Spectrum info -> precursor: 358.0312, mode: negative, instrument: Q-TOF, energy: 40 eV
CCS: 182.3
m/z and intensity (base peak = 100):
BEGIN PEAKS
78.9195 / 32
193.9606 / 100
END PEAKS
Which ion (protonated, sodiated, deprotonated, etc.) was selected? [M-H]-. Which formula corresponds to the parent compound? C15H14BrN5O. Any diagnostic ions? 78.9195 = bromide. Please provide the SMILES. Cc1cc(C(=O)Nc2ccn(C)n2)nn1-c1ccc(Br)cc1.
